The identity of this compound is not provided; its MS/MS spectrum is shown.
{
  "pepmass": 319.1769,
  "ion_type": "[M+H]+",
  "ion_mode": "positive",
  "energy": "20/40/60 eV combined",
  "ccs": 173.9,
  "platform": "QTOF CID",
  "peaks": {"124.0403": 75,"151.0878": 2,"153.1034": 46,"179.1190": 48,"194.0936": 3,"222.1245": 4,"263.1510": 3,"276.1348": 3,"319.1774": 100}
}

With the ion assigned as [M+H]+, the free molecule has mass 319.1769 - 1.0073 = 318.1696.
Neutral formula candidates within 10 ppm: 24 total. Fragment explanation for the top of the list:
C16H22N4O3 +1.4 ppm, 100%
C11H23ClN8O +4.0 ppm, 100%
C10H23N8O2P +4.6 ppm, 100%
C9H19FN10O2 +6.2 ppm, 100%
Equal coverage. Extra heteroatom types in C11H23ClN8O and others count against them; C16H22N4O3 stands (+1.4 ppm, RDBE 8).
Annotated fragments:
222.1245 C11H16N3O2+, loss of C5H7NO
179.1190 C10H15N2O+, loss of C6H8N2O2
153.1034 C8H13N2O+, loss of C8H10N2O2
124.0403 C6H6NO2+, loss of C10H17N3O
Here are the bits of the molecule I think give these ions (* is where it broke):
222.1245 *C(=O)N1CCCC(c2nnc(CC)o2)C1C
179.1190 *CCCC(c1nnc(CC)o1)C(*)C
124.0403 *C(=O)c1ncoc1CC
It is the C16H22N4O3 compound drawn as CCc1nnc(C2CCCN(C(=O)c3ncoc3CC)C2C)o1.
